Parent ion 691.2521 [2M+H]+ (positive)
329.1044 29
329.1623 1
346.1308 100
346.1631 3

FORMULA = C19H15N5O2
SMILES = C(N)(=O)c1n[nH]c2ccc(NC(=O)c3ccc4nc(C)ccc4c3)cc12
INSTRUMENT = Bruker timsTOF Pro 2
COLLISION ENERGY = 40 eV
CCS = 255.9
